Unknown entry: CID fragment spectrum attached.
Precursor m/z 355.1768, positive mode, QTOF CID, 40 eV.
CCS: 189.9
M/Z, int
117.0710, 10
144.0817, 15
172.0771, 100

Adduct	[M+H]+
Formula	C19H22N4O3
Smiles	Cc1nnc(C2CC(OC)CN2C(=O)c2cc3c(C)cc(C)cc3[nH]2)o1
Name	2-[(2R,4S)-4-methoxy-2-(5-methyl-1,3,4-oxadiazol-2-yl)pyrrolidine-1-carbonyl]-4,6-dimethyl-1H-indole
